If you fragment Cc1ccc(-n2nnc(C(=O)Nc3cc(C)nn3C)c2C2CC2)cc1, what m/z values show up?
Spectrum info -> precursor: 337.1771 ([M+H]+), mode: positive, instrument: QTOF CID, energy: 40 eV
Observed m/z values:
> 30 %: 138.067 [C6H8N3O+], 158.097. 5–30 %: 91.055 [C7H7+], 110.072 [C5H8N3+], 144.082, 155.073, 170.096, 197.107, 198.094, 239.125, 251.127, 264.115.
